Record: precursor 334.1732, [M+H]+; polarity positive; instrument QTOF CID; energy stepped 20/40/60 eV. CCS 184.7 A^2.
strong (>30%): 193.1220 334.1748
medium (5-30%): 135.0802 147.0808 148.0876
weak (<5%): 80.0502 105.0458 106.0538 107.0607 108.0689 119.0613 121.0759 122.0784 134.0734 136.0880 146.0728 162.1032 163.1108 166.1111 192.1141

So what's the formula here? C18H21F2N3O
Structure, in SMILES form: Cc1nc(N2CCOCC2)ccc1NC(C)c1cc(F)cc(F)c1
